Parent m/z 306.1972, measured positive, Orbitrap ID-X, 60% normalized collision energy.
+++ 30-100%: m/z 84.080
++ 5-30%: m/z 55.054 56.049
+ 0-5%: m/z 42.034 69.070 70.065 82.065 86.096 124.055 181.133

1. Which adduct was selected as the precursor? [M+H]+
2. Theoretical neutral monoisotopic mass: 305.1903
3. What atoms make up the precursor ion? C17H25FN3O+
4. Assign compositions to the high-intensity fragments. 84.080 C5H10N+, 70.065 C4H8N+, 56.049 C3H6N+, 55.054 C4H7+, 42.034 C2H4N+
5. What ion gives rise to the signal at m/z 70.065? C4H8N+
6. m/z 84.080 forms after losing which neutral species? C12H15FN2O
7. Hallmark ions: 70.065 = pyrrolinium (proline/pyrrolidine immonium)
8. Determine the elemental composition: C17H24FN3O
9. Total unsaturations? 7
10. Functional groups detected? tertiary amine, urea, benzene ring, pyrrolidine, aryl fluoride
11. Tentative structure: Cc1c(F)cccc1NC(=O)N1CCC(CN2CCCC2)C1
